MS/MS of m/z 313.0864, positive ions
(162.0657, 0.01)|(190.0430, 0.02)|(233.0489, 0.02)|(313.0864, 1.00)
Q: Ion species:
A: [M+H]+
Q: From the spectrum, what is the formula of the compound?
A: C14H12N6OS
Q: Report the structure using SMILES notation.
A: O=C(NC1CN(c2ncnc3ccsc23)C1)c1cnccn1
Q: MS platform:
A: Orbitrap ID-X
Q: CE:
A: NCE 15%
